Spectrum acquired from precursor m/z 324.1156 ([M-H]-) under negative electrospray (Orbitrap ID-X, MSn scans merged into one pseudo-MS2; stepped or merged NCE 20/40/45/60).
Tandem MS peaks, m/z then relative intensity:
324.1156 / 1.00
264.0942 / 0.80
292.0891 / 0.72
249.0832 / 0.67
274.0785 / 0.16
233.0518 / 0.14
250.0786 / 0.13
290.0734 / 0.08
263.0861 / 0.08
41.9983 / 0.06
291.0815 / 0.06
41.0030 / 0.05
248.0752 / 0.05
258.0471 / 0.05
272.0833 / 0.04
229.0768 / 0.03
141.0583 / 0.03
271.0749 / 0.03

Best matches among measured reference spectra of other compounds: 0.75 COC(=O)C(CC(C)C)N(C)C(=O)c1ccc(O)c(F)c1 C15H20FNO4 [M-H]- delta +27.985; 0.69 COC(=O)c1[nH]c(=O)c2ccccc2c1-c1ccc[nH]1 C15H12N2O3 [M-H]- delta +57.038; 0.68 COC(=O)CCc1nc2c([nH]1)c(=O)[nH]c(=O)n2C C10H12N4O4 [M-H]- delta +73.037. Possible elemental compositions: C18H16FN3O2 (+0.7 ppm), C12H22Cl2FN5 (-2.3 ppm), C7H19ClF3N7O2 (-3.7 ppm), C16H21FNO3P (-4.4 ppm); 25 CHNOPSFCl formulas within 5 ppm. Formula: C18H16FN3O2. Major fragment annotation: 292.0891 C17H11FN3O-; 291.0815 C17H10FN3O-; 290.0734 C17H9FN3O-; 274.0785 C17H9FN3-; 264.0942 C16H11FN3-; 250.0786 C15H9FN3-; 249.0832 C16H10FN2-; 233.0518 C15H6FN2-. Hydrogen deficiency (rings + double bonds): 12. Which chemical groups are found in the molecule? ester, methoxy, aniline nitrogen, benzene ring, pyridine, aryl fluoride. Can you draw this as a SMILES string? COC(=O)c1cnc2nc(C)ccc2c1Nc1cc(F)ccc1C.
